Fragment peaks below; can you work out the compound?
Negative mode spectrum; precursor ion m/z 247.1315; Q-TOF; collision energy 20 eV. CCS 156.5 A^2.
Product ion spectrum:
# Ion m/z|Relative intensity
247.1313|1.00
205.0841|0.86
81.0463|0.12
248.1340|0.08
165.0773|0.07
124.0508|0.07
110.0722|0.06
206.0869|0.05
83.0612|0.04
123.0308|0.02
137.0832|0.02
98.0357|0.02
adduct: [M-H]-
formula: C11H16N6O
smiles: CC(C)n1ncnc1CNC(=O)c1ccnn1C
name: 1-methyl-N-{[1-(propan-2-yl)-1H-1,2,4-triazol-5-yl]methyl}-1H-pyrazole-5-carboxamide
